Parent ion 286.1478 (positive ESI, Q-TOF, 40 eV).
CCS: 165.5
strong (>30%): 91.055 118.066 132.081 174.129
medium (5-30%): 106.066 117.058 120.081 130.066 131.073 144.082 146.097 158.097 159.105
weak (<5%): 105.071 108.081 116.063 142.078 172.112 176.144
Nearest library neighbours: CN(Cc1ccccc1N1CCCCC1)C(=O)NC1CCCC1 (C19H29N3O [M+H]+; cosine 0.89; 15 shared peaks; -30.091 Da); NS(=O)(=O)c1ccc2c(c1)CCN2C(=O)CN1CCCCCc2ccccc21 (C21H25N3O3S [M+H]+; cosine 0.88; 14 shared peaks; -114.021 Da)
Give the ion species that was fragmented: [M+H]+
What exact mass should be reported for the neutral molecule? 285.1399
Which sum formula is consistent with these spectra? C14H23NO3S
Annotation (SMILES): CCCC(CNc1ccccc1CS(C)(=O)=O)OC
